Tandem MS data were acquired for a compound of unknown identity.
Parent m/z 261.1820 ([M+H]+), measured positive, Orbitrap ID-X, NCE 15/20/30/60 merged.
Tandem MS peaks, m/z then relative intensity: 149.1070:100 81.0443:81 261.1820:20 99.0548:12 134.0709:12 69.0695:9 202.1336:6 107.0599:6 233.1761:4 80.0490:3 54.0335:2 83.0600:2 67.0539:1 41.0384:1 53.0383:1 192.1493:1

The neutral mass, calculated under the [M+H]+ assumption, is 261.1820 - 1.0073 = 260.1747 Da.
Within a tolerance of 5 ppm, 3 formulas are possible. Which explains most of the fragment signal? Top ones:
C13H20N6 -0.8 ppm, 95%
C15H23F3 -1.8 ppm, 6%
C12H24N2O4 +4.3 ppm, 12%
Going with C13H20N6 here - most fragments fit it, -0.8 ppm off, RDBE 7.
My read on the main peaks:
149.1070 C9H13N2+, loss of C4H8N4
107.0599 C6H7N2+, loss of C7H14N4
81.0443 C4H5N2+, loss of C9H16N4
69.0695 C5H9+, loss of C8H12N6
The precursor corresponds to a C13H20N6 species with structure CNCc1cn(Cc2ccn(C3CCCC3)n2)nn1.
